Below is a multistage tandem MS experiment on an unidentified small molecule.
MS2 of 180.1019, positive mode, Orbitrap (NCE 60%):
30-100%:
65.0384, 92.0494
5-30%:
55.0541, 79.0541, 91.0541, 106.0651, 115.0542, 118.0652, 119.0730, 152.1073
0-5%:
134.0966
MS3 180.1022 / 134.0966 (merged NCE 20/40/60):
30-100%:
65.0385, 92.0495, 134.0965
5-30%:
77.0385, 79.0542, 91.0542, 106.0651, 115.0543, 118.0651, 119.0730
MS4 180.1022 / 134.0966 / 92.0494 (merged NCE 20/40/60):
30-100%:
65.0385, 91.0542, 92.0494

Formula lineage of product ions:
C10H14NO2+, minus CH2O2 gives C9H12N+, minus C3H6 gives C6H6N+
ADDUCT: [M+H]+
FORMULA: C10H13NO2
SMILES: CCCCc1ccc(C(=O)O)nc1
NAME: fusaric acid
MAIN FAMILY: Nectriaceae
